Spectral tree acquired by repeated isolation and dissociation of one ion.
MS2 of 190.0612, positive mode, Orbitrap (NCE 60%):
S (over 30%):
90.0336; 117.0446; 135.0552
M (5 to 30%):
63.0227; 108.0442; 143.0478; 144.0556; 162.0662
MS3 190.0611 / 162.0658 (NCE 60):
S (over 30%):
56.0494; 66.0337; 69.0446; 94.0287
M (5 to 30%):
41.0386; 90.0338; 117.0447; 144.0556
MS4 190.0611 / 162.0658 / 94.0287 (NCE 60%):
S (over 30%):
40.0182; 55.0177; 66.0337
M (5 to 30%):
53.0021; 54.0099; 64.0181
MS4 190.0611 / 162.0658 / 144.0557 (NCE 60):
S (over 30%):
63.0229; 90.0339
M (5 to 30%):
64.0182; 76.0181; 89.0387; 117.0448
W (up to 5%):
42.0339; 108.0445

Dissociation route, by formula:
C9H8N3O2+, minus CO gives C8H8N3O+, minus C3H4N2 gives C5H4NO+
C9H8N3O2+, minus CO gives C8H8N3O+, minus H2O gives C8H6N3+
- Which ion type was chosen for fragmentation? [M+H]+
- what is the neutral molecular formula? C9H7N3O2
- Canonical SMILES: O=C(O)c1cccc(-n2cccn2)n1
